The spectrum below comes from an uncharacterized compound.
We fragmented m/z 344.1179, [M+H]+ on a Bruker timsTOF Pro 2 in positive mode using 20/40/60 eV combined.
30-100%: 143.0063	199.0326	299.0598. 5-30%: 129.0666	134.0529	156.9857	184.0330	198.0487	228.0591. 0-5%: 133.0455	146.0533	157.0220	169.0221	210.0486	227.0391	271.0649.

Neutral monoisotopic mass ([M+H]+): 344.1179 - 1.0073 = 343.1106 Da
70 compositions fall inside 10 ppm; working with C15H19ClFN3O3 (+2.1 ppm; RDBE 7).
Assign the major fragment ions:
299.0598 C13H13ClFN2O3+, loss of dimethylamine or ethylamine (C2H7N)
199.0326 C10H9ClFO+, loss of C5H11N3O2
198.0487 C10H10ClFN+, loss of C5H10N2O3
184.0330 C9H8ClFN+, loss of C6H12N2O3
143.0063 C7H5ClF+, loss of C8H15N3O3
Pieces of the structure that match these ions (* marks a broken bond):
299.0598 *C(=O)NC(=O)CNC1CCOC1c1ccc(Cl)c(F)c1
199.0326 *C1CCOC1c1ccc(Cl)c(F)c1
143.0063 *C(*)c1ccc(Cl)c(F)c1
Note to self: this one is CCNC(=O)NC(=O)CNC1CCOC1c1ccc(Cl)c(F)c1, C15H19ClFN3O3.
